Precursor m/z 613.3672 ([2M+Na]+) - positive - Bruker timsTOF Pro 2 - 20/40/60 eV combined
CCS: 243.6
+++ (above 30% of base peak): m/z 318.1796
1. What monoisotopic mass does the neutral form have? 295.1896
2. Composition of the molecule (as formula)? C15H25N3O3
3. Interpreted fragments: 318.1796 C15H25N3NaO3+
